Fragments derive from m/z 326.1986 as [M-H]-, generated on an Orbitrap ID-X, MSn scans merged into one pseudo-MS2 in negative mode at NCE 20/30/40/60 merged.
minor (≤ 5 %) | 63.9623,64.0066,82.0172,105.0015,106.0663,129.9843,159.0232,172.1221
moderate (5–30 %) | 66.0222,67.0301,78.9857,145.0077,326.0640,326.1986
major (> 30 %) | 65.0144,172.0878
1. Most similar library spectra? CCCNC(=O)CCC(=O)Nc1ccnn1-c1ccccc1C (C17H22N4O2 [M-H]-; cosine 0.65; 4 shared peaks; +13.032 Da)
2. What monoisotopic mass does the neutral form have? 327.2059
3. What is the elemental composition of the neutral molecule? C18H25N5O
4. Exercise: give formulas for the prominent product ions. 172.0878 C10H10N3-; 67.0301 C3H3N2-; 66.0222 C3H2N2-; 65.0144 C3HN2-
5. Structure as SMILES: c1(NC(=O)NC2CCN(CC)CC2)ccnn1-c1ccccc1C
